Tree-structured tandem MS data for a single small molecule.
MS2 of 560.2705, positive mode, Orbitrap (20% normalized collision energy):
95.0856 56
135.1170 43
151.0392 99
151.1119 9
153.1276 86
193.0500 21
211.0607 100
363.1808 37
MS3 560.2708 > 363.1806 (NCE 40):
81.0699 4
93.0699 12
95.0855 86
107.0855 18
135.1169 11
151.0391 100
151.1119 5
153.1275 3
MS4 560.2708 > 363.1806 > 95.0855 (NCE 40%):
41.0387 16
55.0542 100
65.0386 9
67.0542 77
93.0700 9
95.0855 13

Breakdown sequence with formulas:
C26H42NO12+ -(C6H15NO6)-> C20H27O6+
ADDUCT: [M+NH4]+
FORMULA: C26H38O12
NP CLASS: Terpenoids; Monoterpenoids; Secoiridoid monoterpenoids
NAME: Jasminin
SMILES: CC=C1C(OC2OC(CO)C(O)C(O)C2O)OC=C2C(=O)OC3CC(C(C)CO)C(COC(=O)CC21)C3C
MAIN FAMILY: Oleaceae
